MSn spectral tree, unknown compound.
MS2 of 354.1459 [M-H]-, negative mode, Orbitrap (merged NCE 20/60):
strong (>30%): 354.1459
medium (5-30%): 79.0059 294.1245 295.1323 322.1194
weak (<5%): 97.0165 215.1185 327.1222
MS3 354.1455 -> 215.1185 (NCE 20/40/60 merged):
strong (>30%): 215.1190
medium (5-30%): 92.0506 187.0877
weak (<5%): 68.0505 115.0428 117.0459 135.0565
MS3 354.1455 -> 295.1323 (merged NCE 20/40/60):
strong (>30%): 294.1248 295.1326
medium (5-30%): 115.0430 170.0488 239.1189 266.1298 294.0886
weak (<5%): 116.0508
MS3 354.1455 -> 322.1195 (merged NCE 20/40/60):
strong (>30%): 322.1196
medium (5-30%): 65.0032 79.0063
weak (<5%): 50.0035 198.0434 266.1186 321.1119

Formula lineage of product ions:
C19H20N3O4- -(CH4O)-> C18H16N3O3-
Molecular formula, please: C19H21N3O4. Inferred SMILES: COC(=O)Cc1cc(=O)n(-c2ccc(C(=O)N3C4CCC3CC4)cc2)[nH]1.
